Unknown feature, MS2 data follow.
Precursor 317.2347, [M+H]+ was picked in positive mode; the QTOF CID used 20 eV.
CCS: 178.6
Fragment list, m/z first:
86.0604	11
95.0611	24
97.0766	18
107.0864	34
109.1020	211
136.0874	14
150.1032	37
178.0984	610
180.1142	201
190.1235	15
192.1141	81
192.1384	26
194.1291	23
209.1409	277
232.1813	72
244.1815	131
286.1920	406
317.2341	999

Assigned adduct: [M+H]+. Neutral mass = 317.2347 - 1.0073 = 316.2274 Da.
Formula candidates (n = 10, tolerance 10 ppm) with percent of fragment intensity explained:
C18H28N4O +3.5 ppm, 100%
C8H26F2N10O +4.8 ppm, 46%
C11H25FN10 +8.4 ppm, 63%
Unlike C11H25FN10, C18H28N4O can explain m/z 178.0984, namely as C9H12N3O+.
On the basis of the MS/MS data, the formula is C18H28N4O (+3.5 ppm; 7 rings and double bonds).
Fragments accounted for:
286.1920 C17H24N3O+, loss of methylamine (CH5N)
244.1815 C15H22N3+, loss of C3H7NO
232.1813 C14H22N3+, loss of C4H7NO
209.1409 C10H17N4O+, loss of C8H12
192.1141 C10H14N3O+, loss of C8H15N
180.1142 C9H14N3O+, loss of C9H15N
178.0984 C9H12N3O+, loss of C9H17N
150.1032 C8H12N3+, loss of C10H17NO
109.1020 C8H13+, loss of C10H16N4O
Everything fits CN1C(=O)CCC(NC2CCC3(CC2)CC3)C1c1ccnn1C, a C18H28N4O molecule.
